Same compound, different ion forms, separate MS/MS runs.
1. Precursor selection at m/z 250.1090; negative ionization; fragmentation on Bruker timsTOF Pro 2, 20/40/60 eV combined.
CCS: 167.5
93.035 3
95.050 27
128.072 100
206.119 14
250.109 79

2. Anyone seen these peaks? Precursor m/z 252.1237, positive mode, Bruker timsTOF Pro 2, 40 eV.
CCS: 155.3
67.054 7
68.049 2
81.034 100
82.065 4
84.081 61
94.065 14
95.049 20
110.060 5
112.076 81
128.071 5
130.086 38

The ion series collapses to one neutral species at 251.1163 from 250.1090 as [M-H]-, 251.1164 from 252.1237 as [M+H]+.
FORMULA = C13H17NO4
FRAGMENTS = from the [M-H]- precursor, 206.119 C12H16NO2-; 128.072 C6H10NO2-; 95.050 C6H7O-; 93.035 C6H5O-
SMILES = O=C(O)C1CCN(C(=O)CCc2ccco2)CC1
NAME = 1-[3-(furan-2-yl)propanoyl]piperidine-4-carboxylic acid
